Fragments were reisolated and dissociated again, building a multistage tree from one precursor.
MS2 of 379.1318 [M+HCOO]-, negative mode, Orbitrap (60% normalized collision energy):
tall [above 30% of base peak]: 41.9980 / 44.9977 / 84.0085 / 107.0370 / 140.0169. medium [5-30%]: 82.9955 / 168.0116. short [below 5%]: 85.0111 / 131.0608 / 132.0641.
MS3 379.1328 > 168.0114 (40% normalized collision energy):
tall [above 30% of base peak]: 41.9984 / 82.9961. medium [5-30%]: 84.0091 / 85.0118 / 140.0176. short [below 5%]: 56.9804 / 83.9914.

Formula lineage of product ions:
C18H23N2O5S- -(C11H17NO3)-> C7H6NO2S-
formula	C17H22N2O3S
smiles	CCCCOc1ccc(NC(=O)NCC(O)c2cccs2)cc1
